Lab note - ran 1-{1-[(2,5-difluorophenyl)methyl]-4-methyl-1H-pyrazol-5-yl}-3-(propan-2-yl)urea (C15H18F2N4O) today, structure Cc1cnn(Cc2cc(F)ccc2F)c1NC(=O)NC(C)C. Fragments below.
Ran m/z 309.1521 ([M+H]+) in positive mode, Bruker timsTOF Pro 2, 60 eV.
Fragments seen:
96.056 (64) C4H6N3+
97.064 (27)
101.020 (113)
107.030 (86) C7H4F+
127.036 (1000) C7H5F2+
CCS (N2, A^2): 172.3
